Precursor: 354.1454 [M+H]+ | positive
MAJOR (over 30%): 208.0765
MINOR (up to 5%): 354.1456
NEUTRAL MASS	353.1376
FORMULA	C19H19N3O4
PRECURSOR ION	C19H20N3O4+
SMILES	CCOC(=O)NCC(=O)NC(c1cccnc1)c1cc2ccccc2o1
NAME	ethyl N-({[(1-benzofuran-2-yl)(pyridin-3-yl)methyl]carbamoyl}methyl)carbamate
INSTRUMENT	Bruker timsTOF Pro 2
COLLISION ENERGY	20 eV
CCS	188.4
